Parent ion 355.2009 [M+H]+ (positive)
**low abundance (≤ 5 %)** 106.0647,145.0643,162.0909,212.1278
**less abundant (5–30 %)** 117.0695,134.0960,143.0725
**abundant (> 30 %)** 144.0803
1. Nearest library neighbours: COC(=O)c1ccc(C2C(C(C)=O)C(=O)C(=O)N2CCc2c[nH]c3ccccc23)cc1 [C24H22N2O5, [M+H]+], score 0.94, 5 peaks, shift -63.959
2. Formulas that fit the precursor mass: C11H24F2N8O3 (-0.9 ppm), C19H28F2N2S (-1.4 ppm), C21H26N2O3 (-2.0 ppm), C21H29ClF2 (+2.9 ppm), C15H32Cl2N4O (-4.8 ppm); 22 CHNOPSFCl formulas within 5 ppm
3. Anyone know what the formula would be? C21H26N2O3
4. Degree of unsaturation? 10
5. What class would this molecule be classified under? Alkaloids and derivatives > Yohimbine alkaloids
6. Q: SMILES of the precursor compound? C12CC3C(CCC(O)C3C(=O)OC)CN1CCc1c2[nH]c2ccccc12
7. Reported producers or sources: Catharanthus roseus, Rauvolfia serpentina, Uncaria callophylla, Catharanthus lanceus and others
8. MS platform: Orbitrap ID-X
9. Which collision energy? NCE 60%
